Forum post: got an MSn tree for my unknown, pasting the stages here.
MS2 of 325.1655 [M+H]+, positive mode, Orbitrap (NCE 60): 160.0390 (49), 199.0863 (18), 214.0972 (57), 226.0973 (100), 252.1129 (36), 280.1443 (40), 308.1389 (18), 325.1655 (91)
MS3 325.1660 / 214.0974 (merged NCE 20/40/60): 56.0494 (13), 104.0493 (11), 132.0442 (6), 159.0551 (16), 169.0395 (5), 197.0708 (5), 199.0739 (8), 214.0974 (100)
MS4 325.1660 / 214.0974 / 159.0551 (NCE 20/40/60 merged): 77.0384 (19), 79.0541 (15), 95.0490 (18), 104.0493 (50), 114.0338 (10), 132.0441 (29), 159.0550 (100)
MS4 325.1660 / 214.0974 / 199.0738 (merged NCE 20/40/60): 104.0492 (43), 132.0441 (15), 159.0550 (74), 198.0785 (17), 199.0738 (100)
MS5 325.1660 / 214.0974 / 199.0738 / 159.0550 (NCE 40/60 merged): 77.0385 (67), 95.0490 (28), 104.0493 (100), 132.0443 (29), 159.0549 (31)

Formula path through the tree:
C18H21N4O2+, minus C6H9NO gives C12H12N3O+, minus C3H5N gives C9H7N2O+
C18H21N4O2+, minus C6H9NO gives C12H12N3O+, minus CH3 gives C11H9N3O+, minus C2H2N gives C9H7N2O+
FORMULA: C18H20N4O2
SMILES: o1c2ccccc2c2nc(CC)nc(N3CCC(C(N)=O)CC3)c12
